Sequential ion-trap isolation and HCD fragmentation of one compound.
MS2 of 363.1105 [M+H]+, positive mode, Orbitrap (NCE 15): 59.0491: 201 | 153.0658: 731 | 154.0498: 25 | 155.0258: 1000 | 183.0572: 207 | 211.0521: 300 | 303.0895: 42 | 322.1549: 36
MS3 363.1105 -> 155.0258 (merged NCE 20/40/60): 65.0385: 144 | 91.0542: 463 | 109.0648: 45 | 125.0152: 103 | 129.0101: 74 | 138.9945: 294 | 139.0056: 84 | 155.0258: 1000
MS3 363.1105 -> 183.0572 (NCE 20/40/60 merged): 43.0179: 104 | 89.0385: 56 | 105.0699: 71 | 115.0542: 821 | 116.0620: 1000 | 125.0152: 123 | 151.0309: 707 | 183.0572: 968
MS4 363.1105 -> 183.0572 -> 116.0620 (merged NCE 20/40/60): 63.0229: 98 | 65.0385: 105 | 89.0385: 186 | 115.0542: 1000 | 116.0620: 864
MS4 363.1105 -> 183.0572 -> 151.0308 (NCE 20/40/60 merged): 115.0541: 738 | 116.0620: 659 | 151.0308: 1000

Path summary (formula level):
C18H20ClN2O4+ -(C10H12N2O3)-> C8H8ClO+
C18H20ClN2O4+ -(C8H8N2O3)-> C10H12ClO+ -(CH4ClO)-> C9H8+
C18H20ClN2O4+ -(C8H8N2O3)-> C10H12ClO+ -(CH4O)-> C9H8Cl+
{"formula": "C18H19ClN2O4", "smiles": "n1oc(C2CC2)cc1C(=O)NC(CC)(C(=O)OC)c1ccc(Cl)cc1"}
